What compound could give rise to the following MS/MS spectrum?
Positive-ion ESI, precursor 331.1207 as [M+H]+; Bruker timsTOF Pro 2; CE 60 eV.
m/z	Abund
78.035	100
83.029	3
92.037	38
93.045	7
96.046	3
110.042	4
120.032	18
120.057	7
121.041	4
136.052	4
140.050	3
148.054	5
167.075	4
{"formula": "C16H15FN4O3", "name": "N-(2-ethoxy-4-fluorophenyl)-2-{3-oxo-2H,3H-[1,2,4]triazolo[4,3-a]pyridin-2-yl}acetamide", "smiles": "CCOc1cc(F)ccc1NC(=O)Cn1nc2ccccn2c1=O"}
